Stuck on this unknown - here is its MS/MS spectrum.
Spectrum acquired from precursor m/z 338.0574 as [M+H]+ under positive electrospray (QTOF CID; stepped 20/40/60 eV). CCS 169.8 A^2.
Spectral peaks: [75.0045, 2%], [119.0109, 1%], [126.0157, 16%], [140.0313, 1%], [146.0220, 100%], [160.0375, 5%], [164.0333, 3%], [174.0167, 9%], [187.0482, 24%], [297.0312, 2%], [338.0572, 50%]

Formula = C15H10F3N3OS
Name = N-(1,3-benzothiazol-2-yl)-N-methyl-5-(trifluoromethyl)pyridine-2-carboxamide
Smiles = CN(C(=O)c1ccc(C(F)(F)F)cn1)c1nc2ccccc2s1
